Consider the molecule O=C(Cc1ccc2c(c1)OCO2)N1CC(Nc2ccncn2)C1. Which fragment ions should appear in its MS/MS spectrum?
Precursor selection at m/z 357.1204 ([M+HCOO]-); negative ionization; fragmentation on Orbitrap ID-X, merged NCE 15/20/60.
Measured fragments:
| ProductMz | height (%) | assignment |
| :--- | :--- | :--- |
| 41.9980 | 6 | CNO- |
| 44.9977 | 12 | CHO2- |
| 94.0404 | 4 | C4H4N3- |
| 107.0496 | 13 | C7H7O- |
| 120.0561 | 5 | C6H6N3- |
| 133.0288 | 8 | C8H5O2- |
| 175.0616 | 29 |  |
| 311.1138 | 100 | C16H15N4O3- |
